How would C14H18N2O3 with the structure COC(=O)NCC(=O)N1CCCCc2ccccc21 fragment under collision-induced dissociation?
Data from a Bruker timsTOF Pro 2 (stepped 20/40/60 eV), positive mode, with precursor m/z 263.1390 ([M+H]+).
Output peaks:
263.1399 28 C14H19N2O3+
231.1135 64 C13H15N2O2+
160.1124 12 C11H14N+
148.1129 100 C10H14N+
118.0658 34 C8H8N+
106.0658 45 C7H8N+
91.0548 11 C7H7+
88.0396 38 C3H6NO2+
